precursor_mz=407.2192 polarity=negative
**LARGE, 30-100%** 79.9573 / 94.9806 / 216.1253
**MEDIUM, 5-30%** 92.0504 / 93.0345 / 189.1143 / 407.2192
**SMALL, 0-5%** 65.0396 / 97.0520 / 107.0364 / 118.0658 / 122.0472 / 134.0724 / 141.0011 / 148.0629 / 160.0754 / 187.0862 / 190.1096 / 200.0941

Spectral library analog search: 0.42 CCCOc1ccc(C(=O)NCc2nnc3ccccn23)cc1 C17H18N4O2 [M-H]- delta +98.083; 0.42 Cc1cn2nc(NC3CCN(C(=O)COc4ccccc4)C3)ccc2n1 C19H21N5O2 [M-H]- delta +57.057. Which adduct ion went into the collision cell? [M-H]-. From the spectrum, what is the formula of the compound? C22H28N6O2. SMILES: CCCc1cc(N2CCN(C(=O)C(C)Oc3ccccc3)CC2)nc2nnc(C)n12. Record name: 1-(4-{3-METHYL-5-PROPYL-[1,2,4]TRIAZOLO[4,3-A]PYRIMIDIN-7-YL}PIPERAZIN-1-YL)-2-PHENOXYPROPAN-1-ONE. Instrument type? Orbitrap ID-X, MSn scans merged into one pseudo-MS2. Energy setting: NCE 20/40/45/60 merged.
